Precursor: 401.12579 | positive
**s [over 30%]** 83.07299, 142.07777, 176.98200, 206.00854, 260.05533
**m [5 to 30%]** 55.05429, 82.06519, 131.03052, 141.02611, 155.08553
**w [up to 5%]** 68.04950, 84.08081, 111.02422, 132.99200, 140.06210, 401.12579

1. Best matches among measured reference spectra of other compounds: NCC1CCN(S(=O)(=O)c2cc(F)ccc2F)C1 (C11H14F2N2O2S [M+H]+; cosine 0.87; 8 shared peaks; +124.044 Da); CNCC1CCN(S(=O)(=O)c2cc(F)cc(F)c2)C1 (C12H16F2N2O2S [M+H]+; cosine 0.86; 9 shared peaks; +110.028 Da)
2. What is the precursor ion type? [M+H]+
3. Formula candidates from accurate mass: C10H19F2N8O5P (+0.3 ppm), C17H19F3N4O2S (+1.1 ppm), C15H30ClN2O2PS2 (+2.6 ppm), C17H28ClF2O2PS (-4.8 ppm), C19H20ClF3N2O2 (+4.9 ppm); 89 CHNOPSFCl formulas within 5 ppm
4. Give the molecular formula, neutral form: C17H19F3N4O2S
5. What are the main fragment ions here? 260.05533 C11H12F2NO2S+; 206.00854 C7H6F2NO2S+; 176.98200 C6H3F2O2S+; 142.07777 C6H9FN3+; 83.07299 C5H9N+
6. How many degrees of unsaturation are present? 9
7. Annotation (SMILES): Cc1ncnc(N(C)C2CCCN(S(=O)(=O)c3cc(F)cc(F)c3)C2)c1F
8. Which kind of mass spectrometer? Orbitrap ID-X
9. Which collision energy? NCE 45%
